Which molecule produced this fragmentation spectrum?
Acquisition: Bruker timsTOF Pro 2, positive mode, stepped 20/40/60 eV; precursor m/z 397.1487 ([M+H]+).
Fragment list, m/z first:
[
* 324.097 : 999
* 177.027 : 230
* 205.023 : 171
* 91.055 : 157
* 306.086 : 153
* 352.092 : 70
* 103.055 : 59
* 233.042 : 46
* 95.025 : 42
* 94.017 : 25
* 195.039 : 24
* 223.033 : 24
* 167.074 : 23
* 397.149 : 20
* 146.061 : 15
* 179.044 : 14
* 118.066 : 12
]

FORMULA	C18H19F3N4O3
SMILES	CN(C)C(=O)C(Cc1ccccc1)NC(=O)c1ccc(OCC(F)(F)F)nn1
NAME	N,N-dimethyl-3-phenyl-2-{[6-(2,2,2-trifluoroethoxy)pyridazin-3-yl]formamido}propanamide
